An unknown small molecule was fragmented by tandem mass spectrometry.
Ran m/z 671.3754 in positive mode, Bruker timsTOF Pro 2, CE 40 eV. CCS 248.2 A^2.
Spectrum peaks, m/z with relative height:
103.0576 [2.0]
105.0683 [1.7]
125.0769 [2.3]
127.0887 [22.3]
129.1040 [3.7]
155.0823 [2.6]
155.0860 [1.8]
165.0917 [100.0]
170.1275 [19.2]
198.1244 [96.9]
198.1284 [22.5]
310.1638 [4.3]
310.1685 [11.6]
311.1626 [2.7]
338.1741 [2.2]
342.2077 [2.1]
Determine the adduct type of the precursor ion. [2M+H]+. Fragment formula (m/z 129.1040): C6H13N2O+. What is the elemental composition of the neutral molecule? C17H25N3O4. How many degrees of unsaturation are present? 7. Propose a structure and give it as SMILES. CCN1CCN(C(=O)NC(C)c2ccc(OC)cc2OC)CC1=O.
